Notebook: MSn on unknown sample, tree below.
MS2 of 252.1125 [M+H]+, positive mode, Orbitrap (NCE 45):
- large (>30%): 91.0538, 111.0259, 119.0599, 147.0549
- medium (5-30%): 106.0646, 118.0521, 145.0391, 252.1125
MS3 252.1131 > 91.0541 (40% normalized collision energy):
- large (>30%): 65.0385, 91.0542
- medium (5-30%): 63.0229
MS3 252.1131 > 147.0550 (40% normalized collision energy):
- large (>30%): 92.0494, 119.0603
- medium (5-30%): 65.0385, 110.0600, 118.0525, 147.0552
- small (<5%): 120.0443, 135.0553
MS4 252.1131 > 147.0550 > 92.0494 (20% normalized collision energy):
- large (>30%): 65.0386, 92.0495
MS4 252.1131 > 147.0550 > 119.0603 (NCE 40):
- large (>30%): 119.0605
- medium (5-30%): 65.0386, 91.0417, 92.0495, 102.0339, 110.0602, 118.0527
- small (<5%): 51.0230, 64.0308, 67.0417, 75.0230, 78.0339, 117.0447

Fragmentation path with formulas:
C15H14N3O+ -(C8H7N3O)-> C7H7+
C15H14N3O+ -(C7H7N)-> C8H7N2O+ -(C2HNO)-> C6H6N+
C15H14N3O+ -(C7H7N)-> C8H7N2O+ -(CO)-> C7H7N2+
What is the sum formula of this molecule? C15H13N3O
Structure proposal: O=C(NCc1ccccc1)c1c[nH]c2ncccc12
